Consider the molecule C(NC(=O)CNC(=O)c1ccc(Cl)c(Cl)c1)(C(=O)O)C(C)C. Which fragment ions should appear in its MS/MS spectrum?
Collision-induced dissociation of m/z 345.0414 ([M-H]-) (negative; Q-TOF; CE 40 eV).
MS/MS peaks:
116.0713   94 = C5H10NO2-; 127.0868   34 = C6H11N2O-; 144.9614   36 = C6H3Cl2-; 155.0830   89 = C7H11N2O2-; 183.9726   100 = C8H4Cl2N-; 187.9673   8 = C7H4Cl2NO-; 201.9833   20 = C8H6Cl2NO-; 227.9629   58 = C9H4Cl2NO2-
